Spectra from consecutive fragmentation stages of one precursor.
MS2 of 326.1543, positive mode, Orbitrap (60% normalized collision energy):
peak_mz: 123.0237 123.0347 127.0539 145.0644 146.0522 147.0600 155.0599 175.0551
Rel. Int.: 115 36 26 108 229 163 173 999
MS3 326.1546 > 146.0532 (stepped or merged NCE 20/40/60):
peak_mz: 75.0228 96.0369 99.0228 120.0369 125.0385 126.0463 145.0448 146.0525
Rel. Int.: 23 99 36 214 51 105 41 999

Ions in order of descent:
C20H21FNO2+ -(C10H14NO2)-> C10H7F+
{"adduct": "[M+H]+", "formula": "C20H20FNO2", "smiles": "CC(NCc1ccc(-c2ccc(F)cc2)o1)C(O)c1ccccc1"}
